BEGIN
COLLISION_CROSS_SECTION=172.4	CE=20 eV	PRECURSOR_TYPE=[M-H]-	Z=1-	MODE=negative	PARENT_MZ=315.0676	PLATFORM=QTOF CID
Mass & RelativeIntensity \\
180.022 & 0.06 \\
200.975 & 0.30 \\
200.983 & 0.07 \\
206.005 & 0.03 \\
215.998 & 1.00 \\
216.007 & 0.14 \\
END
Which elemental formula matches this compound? C14H18Cl2N2O2. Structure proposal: CN(CC(=O)NC(C)(C)C)C(=O)c1ccc(Cl)c(Cl)c1.
